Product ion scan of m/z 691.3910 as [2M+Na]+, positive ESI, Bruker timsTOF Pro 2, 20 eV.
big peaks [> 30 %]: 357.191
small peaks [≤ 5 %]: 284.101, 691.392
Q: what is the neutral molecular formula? C17H26N4O3. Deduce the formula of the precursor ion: C34H52N8NaO6+. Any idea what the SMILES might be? Cc1cccc(N(CCC(N)=O)CC(=O)NC(=O)NC(C)(C)C)c1. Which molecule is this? 3-({2-[(tert-butylcarbamoyl)amino]-2-oxoethyl}(3-methylphenyl)amino)propanamide.
